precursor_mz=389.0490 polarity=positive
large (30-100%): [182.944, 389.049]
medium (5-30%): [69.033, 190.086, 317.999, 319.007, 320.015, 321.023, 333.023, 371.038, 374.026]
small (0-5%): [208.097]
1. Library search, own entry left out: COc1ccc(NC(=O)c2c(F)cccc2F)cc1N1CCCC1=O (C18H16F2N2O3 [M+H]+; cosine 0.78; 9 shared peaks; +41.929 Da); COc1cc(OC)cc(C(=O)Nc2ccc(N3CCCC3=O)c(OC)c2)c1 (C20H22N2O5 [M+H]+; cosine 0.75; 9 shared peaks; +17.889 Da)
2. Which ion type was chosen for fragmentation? [M+H]+
3. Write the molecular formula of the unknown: C18H17BrN2O3
4. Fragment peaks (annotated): 371.038 C18H16BrN2O2+; 182.944 C7H4BrO+; 69.033 C4H5O+
5. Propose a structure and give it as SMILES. COc1cc(NC(=O)c2cccc(Br)c2)ccc1N1CCCC1=O
6. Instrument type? Orbitrap ID-X
7. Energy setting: NCE 45
